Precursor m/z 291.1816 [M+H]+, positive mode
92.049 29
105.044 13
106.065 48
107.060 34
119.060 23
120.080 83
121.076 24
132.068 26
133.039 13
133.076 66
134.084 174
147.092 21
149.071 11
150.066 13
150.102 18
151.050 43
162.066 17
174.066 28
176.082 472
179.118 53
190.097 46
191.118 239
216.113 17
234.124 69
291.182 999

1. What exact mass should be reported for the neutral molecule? 290.1743
2. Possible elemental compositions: C15H22N4O2 (+0.2 ppm), C12H23FN4O3 (-3.8 ppm), C14H26O6 (+4.8 ppm); 7 CHNOPSFCl formulas within 5 ppm
3. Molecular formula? C15H22N4O2
4. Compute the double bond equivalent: 7
5. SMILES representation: CC1CN(c2ccc(CNC(=O)NC3CC3)cn2)CCO1
6. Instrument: Orbitrap ID-X
7. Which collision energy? merged NCE 15/20/30/60
